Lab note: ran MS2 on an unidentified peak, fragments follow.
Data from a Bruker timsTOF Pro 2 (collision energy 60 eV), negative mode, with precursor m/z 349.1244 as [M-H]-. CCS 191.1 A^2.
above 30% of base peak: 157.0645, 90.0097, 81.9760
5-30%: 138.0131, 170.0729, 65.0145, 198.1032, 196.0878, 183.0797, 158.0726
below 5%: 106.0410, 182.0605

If [M-H]- is correct, the neutral compound is 349.1244 + 1.0073 = 350.1317 Da.
For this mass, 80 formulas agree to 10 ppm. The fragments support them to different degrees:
C18H18N6S +0.9 ppm, 100%
C17H20ClFN4O +2.0 ppm, 89%
C15H19FN6OS -2.4 ppm, 100%
C17H23ClN4S -4.3 ppm, 100%
Coverage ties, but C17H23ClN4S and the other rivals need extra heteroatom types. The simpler C18H18N6S is right (+0.9 ppm; RDBE 13).
Reading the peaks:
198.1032 C12H12N3-, loss of C6H5N3S
196.0878 C12H10N3-, loss of C6H7N3S
183.0797 C11H9N3-, loss of C7H8N3S
170.0729 C10H8N3-, loss of C8H9N3S
157.0645 C9H7N3-, loss of C9H10N3S
138.0131 C5H4N3S-, loss of C13H13N3
65.0145 C3HN2-, loss of C15H16N4S
Cleaved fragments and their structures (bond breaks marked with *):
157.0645 *C(*)c1n[nH]c(-c2ccccc2)n1
138.0131 *N(*)c1snc(C)c1C#N
Solution: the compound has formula C18H18N6S and SMILES Cc1nsc(N2CCCC(c3n[nH]c(-c4ccccc4)n3)C2)c1C#N.
